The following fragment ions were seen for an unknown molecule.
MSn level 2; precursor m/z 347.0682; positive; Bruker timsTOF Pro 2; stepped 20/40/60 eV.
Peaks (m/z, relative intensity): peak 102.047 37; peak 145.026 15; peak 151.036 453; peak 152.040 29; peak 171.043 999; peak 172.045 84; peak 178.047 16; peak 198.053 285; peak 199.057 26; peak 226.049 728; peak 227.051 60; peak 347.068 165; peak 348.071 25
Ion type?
[M+H]+
Elemental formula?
C14H13F3N2O3S
Predicted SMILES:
O=S1(=O)CCCN1Cc1coc(-c2ccc(C(F)(F)F)cc2)n1
